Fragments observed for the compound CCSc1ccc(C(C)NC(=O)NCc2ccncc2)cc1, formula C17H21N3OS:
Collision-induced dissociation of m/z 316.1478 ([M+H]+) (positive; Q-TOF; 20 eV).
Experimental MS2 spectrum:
316.149 ... 93
167.071 ... 5
165.074 ... 100
152.082 ... 21
151.075 ... 12
135.056 ... 12
CCS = 172.9
